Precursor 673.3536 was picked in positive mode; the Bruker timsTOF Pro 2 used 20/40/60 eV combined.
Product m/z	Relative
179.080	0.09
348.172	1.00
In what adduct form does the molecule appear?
[2M+Na]+
Monoisotopic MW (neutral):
325.1824
What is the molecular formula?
C16H27N3O2S
Candidate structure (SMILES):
Cc1ccc(CN(C(=O)NCCC(=O)NC(C)C)C(C)C)s1
What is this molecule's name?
3-({[(5-methylthiophen-2-yl)methyl](propan-2-yl)carbamoyl}amino)-N-(propan-2-yl)propanamide
